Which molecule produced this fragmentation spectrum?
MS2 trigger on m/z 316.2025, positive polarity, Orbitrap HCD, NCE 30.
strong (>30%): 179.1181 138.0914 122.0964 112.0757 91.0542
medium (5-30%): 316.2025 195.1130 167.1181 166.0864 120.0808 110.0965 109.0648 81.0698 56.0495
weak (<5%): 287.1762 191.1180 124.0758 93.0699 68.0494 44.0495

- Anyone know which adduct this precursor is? [M+H]+
- Assign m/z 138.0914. C8H12NO+
- Going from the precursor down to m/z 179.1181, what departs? C8H11NO
- Anything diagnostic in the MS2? 91.0542 = benzyl/tropylium
- Top-ranked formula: C18H25N3O2
- Structural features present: amide, secondary amine, benzene ring, piperidine
- Any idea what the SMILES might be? CN(Cc1ccccc1)C(=O)CNC(=O)C1CC12CCNCC2
